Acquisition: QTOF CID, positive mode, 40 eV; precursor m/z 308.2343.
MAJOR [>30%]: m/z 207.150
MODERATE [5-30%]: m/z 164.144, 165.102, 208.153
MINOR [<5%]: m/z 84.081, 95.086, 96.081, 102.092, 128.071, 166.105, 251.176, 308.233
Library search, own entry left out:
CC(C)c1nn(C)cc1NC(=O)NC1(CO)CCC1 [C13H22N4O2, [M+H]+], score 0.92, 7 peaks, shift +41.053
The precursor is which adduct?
[M+H]+
Elemental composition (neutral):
C17H29N3O2
Product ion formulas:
207.150 C12H19N2O+, 165.102 C9H13N2O+, 164.144 C11H18N+, 128.071 C6H10NO2+, 84.081 C5H10N+
What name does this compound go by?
N-{3-cyclopropyl-3-azabicyclo[3.3.1]nonan-9-yl}-3-hydroxypiperidine-1-carboxamide
Identify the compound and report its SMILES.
O=C(NC1C2CCCC1CN(C1CC1)C2)N1CCCC(O)C1
